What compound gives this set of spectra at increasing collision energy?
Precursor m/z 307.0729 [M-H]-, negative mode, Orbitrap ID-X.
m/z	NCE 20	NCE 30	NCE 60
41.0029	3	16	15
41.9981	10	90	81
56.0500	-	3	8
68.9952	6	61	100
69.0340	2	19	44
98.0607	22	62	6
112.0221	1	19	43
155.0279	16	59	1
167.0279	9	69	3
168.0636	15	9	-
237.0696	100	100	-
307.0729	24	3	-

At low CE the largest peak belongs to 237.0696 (C11H13N2O2S-); by high CE, 68.9952 (CF3-) is largest.
FORMULA: C12H15F3N2O2S
SMILES: Cc1cscc1NC(=O)N1CCC(O)(C(F)(F)F)CC1
